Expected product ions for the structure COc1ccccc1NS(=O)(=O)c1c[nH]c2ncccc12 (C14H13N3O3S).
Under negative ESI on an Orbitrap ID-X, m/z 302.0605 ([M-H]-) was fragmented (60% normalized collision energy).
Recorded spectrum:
masses = { 115.029, 116.037, 117.045, 119.024, 132.032, 179.999 };
heights = { 4, 23, 100, 2, 39, 6 };
ann = ["C7H3N2-", "C7H4N2-", "C7H5N2-", "", "", "C7H4N2O2S-"]
